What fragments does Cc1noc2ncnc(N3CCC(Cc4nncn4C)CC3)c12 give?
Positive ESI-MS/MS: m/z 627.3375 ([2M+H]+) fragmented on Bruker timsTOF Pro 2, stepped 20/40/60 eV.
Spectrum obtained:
+++ over 30%: m/z 314.173 [C15H20N7O+]
++ 5 to 30%: m/z 186.068 [C10H8N3O+]
+ up to 5%: m/z 164.117 [C9H14N3+] / 188.084 [C10H10N3O+] / 200.080 [C11H10N3O+]
CCS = 225.2
